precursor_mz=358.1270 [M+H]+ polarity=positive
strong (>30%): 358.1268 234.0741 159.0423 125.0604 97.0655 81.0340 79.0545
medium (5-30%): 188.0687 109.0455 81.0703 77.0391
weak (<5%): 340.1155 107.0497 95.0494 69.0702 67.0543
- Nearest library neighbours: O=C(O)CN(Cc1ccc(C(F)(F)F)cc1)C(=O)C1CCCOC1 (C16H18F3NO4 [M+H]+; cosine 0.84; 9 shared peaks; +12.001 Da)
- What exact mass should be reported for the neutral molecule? 357.1188
- Candidate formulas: C18H14F3N5 (-1.1 ppm), C17H18F3NO4 (+2.6 ppm), C19H19NO6 (-4.2 ppm), C20H15N5O2 (-8.0 ppm); 76 CHNOPSFCl formulas within 10 ppm
- What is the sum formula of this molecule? C17H18F3NO4
- What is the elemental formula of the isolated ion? C17H19F3NO4+
- Product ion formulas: 234.0741 C10H11F3NO2+; 159.0423 C8H6F3+; 79.0545 C6H7+
- Interpret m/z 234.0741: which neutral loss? C7H8O2
- Best-matching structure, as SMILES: O=C(O)CN(Cc1ccc(C(F)(F)F)cc1)C(=O)C1CC2CCC1O2
- Name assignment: 2-(1-{7-oxabicyclo[2.2.1]heptan-2-yl}-N-{[4-(trifluoromethyl)phenyl]methyl}formamido)acetic acid
- Which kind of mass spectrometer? Bruker timsTOF Pro 2
- Energy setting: 20/40/60 eV combined
- Collision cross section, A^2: 178.3
